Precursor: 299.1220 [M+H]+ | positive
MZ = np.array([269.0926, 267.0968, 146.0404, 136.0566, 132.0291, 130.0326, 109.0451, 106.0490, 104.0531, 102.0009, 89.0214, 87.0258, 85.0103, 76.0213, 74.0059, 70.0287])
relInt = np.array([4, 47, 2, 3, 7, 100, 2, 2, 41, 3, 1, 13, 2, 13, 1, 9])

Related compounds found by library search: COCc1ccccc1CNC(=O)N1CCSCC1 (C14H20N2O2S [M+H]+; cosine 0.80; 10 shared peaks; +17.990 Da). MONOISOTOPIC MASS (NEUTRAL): 298.1151. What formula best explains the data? C14H19FN2O2S. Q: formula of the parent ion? C14H20FN2O2S+. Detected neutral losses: CH4O (methanol) to 267.0968. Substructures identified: methoxy, urea, thioether, benzene ring, aryl fluoride. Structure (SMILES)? C1CSCCN1C(=O)NCC(OC)c1ccc(F)cc1. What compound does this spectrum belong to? N-[2-(4-fluorophenyl)-2-methoxyethyl]thiomorpholine-4-carboxamide. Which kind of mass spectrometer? Bruker timsTOF Pro 2. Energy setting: stepped 20/40/60 eV. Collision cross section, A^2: 169.0.
